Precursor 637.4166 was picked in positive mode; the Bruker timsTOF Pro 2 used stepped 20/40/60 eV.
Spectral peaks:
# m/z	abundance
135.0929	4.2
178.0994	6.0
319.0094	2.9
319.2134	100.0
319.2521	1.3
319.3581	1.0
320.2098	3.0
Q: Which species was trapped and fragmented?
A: [2M+H]+
Q: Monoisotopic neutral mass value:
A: 318.2056
Q: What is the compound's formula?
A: C17H26N4O2
Q: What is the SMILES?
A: O=C(NCc1cnc2n1CCCC2)N1CCC2(CCOCC2)C1
Q: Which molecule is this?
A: N-({5H,6H,7H,8H-imidazo[1,2-a]pyridin-3-yl}methyl)-8-oxa-2-azaspiro[4.5]decane-2-carboxamide
